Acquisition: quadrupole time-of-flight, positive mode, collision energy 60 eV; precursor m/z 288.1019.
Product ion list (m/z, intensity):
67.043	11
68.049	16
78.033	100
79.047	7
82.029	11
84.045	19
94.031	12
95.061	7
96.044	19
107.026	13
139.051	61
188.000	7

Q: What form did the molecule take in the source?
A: [M+H]+
Q: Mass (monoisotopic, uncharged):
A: 287.0940
Q: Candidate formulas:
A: C11H15ClFN5O (-1.0 ppm), C11H17N3O4S (+2.3 ppm), C9H20ClFN3O2P (-6.8 ppm), C12H18FN3S2 (+7.0 ppm), C10H20F2NO2PS (+9.0 ppm); 38 CHNOPSFCl formulas within 10 ppm
Q: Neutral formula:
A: C11H17N3O4S
Q: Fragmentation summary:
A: 95.061 C5H7N2+, 94.031 C2H8NOS+, 84.045 C4H6NO+, 82.029 C4H4NO+, 78.033 C5H4N+, 68.049 C4H6N+, 67.043 C4H5N+
Q: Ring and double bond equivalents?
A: 5
Q: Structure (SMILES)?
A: c1(S(=O)(=O)N2CCC(C)(O)C2)cc(C(N)=O)n(C)c1
Q: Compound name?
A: 4-[(3-hydroxy-3-methylpyrrolidin-1-yl)sulfonyl]-1-methyl-1H-pyrrole-2-carboxamide
